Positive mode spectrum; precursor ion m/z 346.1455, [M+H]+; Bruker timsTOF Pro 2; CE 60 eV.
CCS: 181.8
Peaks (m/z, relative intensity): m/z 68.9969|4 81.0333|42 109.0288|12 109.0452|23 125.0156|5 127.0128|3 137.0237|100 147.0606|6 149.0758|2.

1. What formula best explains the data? C19H20FNO4
2. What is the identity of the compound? N-{[4-(4-fluorophenyl)oxan-4-yl]methyl}-2,4-dihydroxybenzamide
3. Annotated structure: O=C(NCC1(c2ccc(F)cc2)CCOCC1)c1ccc(O)cc1O
